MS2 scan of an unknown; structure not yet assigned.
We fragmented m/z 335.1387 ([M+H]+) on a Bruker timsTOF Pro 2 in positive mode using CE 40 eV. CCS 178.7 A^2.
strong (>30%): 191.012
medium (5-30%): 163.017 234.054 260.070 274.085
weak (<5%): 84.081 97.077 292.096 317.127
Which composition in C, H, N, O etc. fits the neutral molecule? C15H18F4N2O2
SMILES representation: CC(O)CN1CCN(C(=O)c2ccc(F)c(C(F)(F)F)c2)CC1
